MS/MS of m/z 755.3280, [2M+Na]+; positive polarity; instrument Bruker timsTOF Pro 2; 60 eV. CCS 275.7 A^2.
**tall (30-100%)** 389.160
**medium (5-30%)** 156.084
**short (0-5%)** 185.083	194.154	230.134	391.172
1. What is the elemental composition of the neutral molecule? C20H22N4O3
2. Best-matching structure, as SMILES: C1C(OC)CN(C(=O)c2cc3cc(C)ccc3nc2C)C1c1nnc(C)o1
